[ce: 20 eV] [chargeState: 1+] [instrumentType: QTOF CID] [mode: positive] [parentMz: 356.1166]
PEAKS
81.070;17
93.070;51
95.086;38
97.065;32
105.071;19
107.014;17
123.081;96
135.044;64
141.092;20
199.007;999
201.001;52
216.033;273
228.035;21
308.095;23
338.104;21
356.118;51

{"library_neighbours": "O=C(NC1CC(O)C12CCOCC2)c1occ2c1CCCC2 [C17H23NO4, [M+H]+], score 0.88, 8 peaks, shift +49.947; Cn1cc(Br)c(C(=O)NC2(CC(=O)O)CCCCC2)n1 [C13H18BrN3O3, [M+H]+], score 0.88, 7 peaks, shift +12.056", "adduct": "[M+H]+", "formula": "C16H21NO6S", "precursor_ion": "C16H22NO6S+", "groups": "alcohol; sulfonamide; benzene ring", "smiles": "C1(O)CC(NS(=O)(=O)c2cccc3c2OCCO3)C12CCOCC2"}
